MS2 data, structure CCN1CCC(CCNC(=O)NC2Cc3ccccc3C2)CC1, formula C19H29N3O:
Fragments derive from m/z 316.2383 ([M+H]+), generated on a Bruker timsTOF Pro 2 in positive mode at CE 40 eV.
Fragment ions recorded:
strong [over 30%]	140.144, 183.150
medium [5 to 30%]	112.113, 117.070
weak [up to 5%]	84.081, 157.170
Collision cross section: 179.4
